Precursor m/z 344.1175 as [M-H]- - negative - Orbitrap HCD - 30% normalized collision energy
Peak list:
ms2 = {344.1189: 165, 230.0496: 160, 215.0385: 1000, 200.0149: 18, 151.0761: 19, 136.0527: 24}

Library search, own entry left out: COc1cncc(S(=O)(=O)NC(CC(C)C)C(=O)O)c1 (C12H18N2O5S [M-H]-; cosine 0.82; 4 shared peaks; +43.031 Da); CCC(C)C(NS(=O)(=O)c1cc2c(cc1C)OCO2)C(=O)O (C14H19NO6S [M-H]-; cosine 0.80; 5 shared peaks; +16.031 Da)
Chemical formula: C15H23NO6S
Assign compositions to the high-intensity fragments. 230.0496 C9H12NO4S-, 215.0385 C9H11O4S-
Give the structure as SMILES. COc1cc(C)c(S(=O)(=O)NC(C(=O)O)C(C)(C)C)cc1OC
